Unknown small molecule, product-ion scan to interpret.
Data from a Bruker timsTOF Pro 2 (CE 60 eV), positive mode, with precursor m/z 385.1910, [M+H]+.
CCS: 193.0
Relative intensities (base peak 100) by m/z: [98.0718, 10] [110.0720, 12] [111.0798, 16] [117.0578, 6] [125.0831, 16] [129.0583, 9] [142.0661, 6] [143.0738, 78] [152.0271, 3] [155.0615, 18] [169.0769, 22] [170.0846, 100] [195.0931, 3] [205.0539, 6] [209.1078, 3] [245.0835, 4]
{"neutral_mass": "384.1829", "fragments": "170.0846 C11H10N2+; 169.0769 C11H9N2+; 125.0831 C5H9N4+", "formula": "C20H25ClN6", "groups": "tertiary amine; benzene ring; pyrazole; aryl chloride", "smiles": "CCc1nc(CN2Cc3cnn(-c4ccccc4Cl)c3CC(C)(C)C2)n[nH]1"}
